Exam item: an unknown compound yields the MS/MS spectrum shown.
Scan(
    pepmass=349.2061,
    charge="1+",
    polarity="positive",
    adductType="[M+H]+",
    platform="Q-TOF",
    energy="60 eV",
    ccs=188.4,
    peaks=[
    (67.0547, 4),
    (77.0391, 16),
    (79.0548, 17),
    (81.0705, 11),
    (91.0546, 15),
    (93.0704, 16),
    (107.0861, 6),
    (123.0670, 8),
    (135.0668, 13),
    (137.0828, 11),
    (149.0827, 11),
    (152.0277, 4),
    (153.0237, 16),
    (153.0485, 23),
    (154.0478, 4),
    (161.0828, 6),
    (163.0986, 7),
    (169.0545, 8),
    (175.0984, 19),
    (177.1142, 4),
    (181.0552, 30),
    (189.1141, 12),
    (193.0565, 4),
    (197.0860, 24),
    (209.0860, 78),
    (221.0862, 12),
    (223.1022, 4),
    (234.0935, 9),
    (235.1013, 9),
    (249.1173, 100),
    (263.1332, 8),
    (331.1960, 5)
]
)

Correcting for [M+H]+, the parent compound comes out at 349.2061 - 1.0073 = 348.1988 Da.
Candidates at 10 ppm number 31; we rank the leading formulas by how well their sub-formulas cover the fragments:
C18H28N4OS +1.3 ppm, 98%
C18H25FN4O2 +7.7 ppm, 91%
C11H25FN10S +5.7 ppm, 86%
C15H26F2N4O3 +4.4 ppm, 83%
C16H30FN2O3P +2.9 ppm, 81%
Assigning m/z 193.0565 as C8H9N4S+ works for C18H28N4OS; the same peak has no subformula in C18H25FN4O2.
Best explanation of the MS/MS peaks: C18H28N4OS (+1.3 ppm, RDBE 7).
Product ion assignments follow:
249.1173 C12H17N4S+, loss of C6H12O
209.0860 C9H13N4S+, loss of C9H16O
197.0860 C8H13N4S+, loss of C10H16O
181.0552 C7H9N4S+, loss of C11H20O
175.0984 C9H11N4+, loss of C9H18OS
93.0704 C7H9+, loss of C11H20N4OS
79.0548 C6H7+, loss of C12H22N4OS
Annotated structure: 2-{1-[6-(thiomorpholin-4-yl)pyrimidin-4-yl]pyrrolidin-2-yl}cyclohexan-1-ol (C18H28N4OS), OC1CCCCC1C1CCCN1c1cc(N2CCSCC2)ncn1
